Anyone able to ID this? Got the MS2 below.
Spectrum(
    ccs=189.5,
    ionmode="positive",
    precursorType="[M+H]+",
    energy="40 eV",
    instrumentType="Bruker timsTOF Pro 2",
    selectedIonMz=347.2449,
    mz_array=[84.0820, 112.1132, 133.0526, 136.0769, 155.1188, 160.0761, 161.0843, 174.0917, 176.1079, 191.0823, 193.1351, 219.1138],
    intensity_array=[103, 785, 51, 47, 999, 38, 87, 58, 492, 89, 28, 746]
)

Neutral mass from [M+H]+: 347.2449 - 1.0073 = 346.2376 Da.
How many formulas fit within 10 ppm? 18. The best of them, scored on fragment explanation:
C12H30N10S +0.2 ppm, 78%
C19H30N4O2 +2.2 ppm, 100%
C14H31ClN8 +4.6 ppm, 79%
C12H27FN10O +6.6 ppm, 86%
Formula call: C19H30N4O2 | +2.2 ppm | RDBE 7
Annotated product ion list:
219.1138 C12H15N2O2+, loss of C7H16N2
191.0823 C10H11N2O2+, loss of C9H20N2
176.1079 C11H14NO+, loss of C8H17N3O
174.0917 C11H12NO+, loss of C8H19N3O
160.0761 C10H10NO+, loss of C9H21N3O
155.1188 C8H15N2O+, loss of C11H16N2O
136.0769 C8H10NO+, loss of C11H21N3O
112.1132 C7H14N+, loss of C12H17N3O2
84.0820 C5H10N+, loss of C14H21N3O2; tetrahydropyridinium (piperidine type)
Likely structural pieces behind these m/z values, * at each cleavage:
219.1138 *C(=O)NC1CCN(c2ccccc2OC)C1
176.1079 *C1CCN(c2ccccc2OC)C1
174.0917 *C1CCN(c2ccccc2OC)C1
160.0761 *Oc1ccccc1N1CCC(*)C1
What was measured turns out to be CCN1CCCC(NC(=O)NC2CCN(c3ccccc3OC)C2)C1, i.e. C19H30N4O2.
